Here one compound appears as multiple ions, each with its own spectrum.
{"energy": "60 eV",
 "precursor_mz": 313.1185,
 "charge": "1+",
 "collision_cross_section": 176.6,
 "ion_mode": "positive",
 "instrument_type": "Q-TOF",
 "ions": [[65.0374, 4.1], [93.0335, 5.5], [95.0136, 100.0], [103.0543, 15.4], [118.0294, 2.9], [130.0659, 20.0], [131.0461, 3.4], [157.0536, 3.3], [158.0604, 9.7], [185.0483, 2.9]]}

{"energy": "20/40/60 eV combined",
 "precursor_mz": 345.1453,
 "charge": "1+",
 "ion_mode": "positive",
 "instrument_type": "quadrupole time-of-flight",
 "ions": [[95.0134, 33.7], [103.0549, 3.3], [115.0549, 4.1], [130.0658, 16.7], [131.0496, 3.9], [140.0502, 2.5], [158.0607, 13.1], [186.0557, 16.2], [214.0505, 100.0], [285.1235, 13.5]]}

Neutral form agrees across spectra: 344.1374 from 313.1185 as [M+H-CH3OH]+; 344.1380 from 345.1453 as [M+H]+.
{"formula": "C18H20N2O5", "fragments": "from the [M+H]+ precursor, 285.1235 C16H17N2O3+, 214.0505 C12H8NO3+, 186.0557 C11H8NO2+, 158.0607 C10H8NO+, 95.0134 C5H3O2+", "smiles": "CCC(C)(NC(=O)c1cccc(NC(=O)c2ccco2)c1)C(=O)OC"}
